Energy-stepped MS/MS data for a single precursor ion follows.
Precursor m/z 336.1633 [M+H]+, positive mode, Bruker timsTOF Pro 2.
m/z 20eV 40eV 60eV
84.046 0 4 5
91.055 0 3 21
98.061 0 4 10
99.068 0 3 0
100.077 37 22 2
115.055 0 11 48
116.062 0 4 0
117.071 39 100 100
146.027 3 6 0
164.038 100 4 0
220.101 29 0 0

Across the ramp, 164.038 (C5H10NO3S+) is the base peak at the low end and 117.071 (C9H9+) at the high end.
1. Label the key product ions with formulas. 220.101 C9H18NO3S+; 164.038 C5H10NO3S+; 117.071 C9H9+; 115.055 C9H7+; 100.077 C5H10NO+; 91.055 C7H7+
2. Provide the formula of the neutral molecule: C18H25NO3S
3. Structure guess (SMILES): CC(C)(C)S(=O)(=O)CC(=O)N(C1CC1)C1CCc2ccccc21
